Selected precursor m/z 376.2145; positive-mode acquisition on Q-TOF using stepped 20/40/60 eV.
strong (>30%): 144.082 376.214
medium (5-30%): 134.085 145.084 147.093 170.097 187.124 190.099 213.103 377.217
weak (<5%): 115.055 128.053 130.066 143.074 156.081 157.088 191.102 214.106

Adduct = [M+H]+
Formula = C22H25N5O
Name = N-[2-(2-cyclopropylpyrimidin-5-yl)ethyl]-1H,2H,3H,4H,5H-[1,4]diazepino[1,2-a]indole-2-carboxamide
Smiles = O=C(NCCc1cnc(C2CC2)nc1)N1CCCn2c(cc3ccccc32)C1
